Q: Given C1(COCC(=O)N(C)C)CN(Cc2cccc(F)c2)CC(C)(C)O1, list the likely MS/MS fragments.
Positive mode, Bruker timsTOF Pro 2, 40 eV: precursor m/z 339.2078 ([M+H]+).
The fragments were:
+++ [>30%]: m/z 109.045 [C7H6F+]
++ [5-30%]: m/z 146.082 [C6H12NO3+]; 104.071 [C4H10NO2+]; 126.092 [C7H12NO+]; 164.088 [C10H11FN+]; 84.081 [C5H10N+]; 86.060 [C4H8NO+]
+ [<5%]: m/z 109.089 [C7H11N+]; 108.081 [C7H10N+]; 87.068 [C4H9NO+]; 192.119 [C12H15FN+]; 180.082 [C10H11FNO+]; 94.065 [C6H8N+]; 163.092 [C11H12F+]; 83.029; 135.061 [C9H8F+]
Ion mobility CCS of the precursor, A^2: 180.5
